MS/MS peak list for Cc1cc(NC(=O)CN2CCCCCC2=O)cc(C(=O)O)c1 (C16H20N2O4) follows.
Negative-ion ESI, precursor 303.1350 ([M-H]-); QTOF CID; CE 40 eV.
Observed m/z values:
strong (>30%): 106.066 163.087
medium (5-30%): 97.066 116.049 142.029 152.071 169.099 259.142
